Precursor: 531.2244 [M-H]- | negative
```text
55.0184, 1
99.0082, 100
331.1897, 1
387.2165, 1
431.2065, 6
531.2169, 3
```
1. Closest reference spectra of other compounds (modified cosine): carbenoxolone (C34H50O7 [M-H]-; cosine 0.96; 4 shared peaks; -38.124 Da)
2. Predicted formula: C28H36O10
3. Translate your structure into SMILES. C=C1CCC2C(C)(COC(=O)CCC(=O)O)C(OC(=O)CCC(=O)O)CCC2(C)C1C=CC1=CCOC1=O
4. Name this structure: Dehydroandrographolide succinate
5. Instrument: Orbitrap ID-X
6. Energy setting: 20% (normalized)
